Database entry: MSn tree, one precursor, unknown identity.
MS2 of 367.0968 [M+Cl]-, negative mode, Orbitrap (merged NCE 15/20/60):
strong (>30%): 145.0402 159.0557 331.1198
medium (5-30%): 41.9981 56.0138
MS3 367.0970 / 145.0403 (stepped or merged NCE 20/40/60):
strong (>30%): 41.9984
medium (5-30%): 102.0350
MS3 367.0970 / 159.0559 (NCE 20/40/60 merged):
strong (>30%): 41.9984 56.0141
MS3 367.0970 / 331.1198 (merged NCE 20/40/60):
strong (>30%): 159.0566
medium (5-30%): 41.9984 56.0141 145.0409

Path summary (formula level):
C19H16ClN4O2-, minus C11H11ClN2O gives C8H5N2O-
C19H16ClN4O2-, minus C10H9ClN2O gives C9H7N2O-
C19H16ClN4O2-, minus ClH gives C19H15N4O2-
{"formula": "C19H16N4O2", "smiles": "CC(Cc1nc(-c2ccccc2)no1)NC(=O)c1cccc(C#N)c1", "name": "3-cyano-N-[1-(3-phenyl-1,2,4-oxadiazol-5-yl)propan-2-yl]benzamide"}
